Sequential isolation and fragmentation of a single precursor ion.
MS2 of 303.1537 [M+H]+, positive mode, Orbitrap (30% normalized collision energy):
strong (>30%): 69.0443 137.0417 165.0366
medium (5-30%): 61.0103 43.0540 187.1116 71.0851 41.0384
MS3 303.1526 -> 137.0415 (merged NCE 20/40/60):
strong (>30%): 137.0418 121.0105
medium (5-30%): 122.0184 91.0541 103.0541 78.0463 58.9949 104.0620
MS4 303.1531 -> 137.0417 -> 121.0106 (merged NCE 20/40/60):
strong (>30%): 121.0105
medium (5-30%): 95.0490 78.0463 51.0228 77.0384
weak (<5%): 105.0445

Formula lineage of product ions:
C17H23N2OS+ -(C9H14N2O)-> C8H9S+ -(CH4)-> C7H5S+
formula: C17H22N2OS
smiles: CCCCCOc1ccccc1C(=CSC)n1ccnc1
name: Neticonazole
